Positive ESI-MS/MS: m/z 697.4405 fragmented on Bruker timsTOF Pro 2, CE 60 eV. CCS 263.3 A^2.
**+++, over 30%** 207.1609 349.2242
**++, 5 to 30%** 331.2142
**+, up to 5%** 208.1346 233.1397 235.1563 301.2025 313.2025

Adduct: [2M+H]+
Formula: C18H28N4O3
Smiles: C1CCCn2c1nnc2C1CCN(C(=O)C(O)C2CCOCC2)CC1
